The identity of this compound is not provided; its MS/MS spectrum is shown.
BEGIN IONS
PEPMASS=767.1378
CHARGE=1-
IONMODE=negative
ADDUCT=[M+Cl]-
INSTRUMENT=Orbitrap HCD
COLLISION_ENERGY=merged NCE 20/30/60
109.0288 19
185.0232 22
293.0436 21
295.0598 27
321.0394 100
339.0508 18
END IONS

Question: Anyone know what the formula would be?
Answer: C37H32O16
Question: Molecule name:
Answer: 9'-Methyl lithospermate B
Question: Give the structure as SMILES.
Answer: COC(=O)C(Cc1ccc(O)c(O)c1)OC(=O)C=Cc1ccc(O)c2c1C(C(=O)OC(Cc1ccc(O)c(O)c1)C(=O)O)C(c1ccc(O)c(O)c1)O2
